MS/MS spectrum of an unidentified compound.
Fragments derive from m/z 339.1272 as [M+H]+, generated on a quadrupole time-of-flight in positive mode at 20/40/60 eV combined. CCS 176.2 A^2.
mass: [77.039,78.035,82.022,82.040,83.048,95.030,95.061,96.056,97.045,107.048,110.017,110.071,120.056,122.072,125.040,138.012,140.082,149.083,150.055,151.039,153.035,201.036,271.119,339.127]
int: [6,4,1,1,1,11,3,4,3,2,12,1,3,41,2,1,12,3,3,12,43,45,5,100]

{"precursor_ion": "C15H17F2N4O3+", "fragments": "271.119 C14H15N4O2+, 201.036 C9H7F2O3+, 151.039 C8H7O3+, 149.083 C7H9N4+, 122.072 C6H8N3+, 96.056 C4H6N3+, 77.039 C6H5+", "diagnostic_ions": "77.039 = phenyl", "formula": "C15H16F2N4O3", "rdbe": "9", "smiles": "COc1ccc(C(=O)NC2CCc3ncnn3C2)c(OC(F)F)c1", "name": "2-(difluoromethoxy)-4-methoxy-N-{5H,6H,7H,8H-[1,2,4]triazolo[1,5-a]pyridin-6-yl}benzamide"}
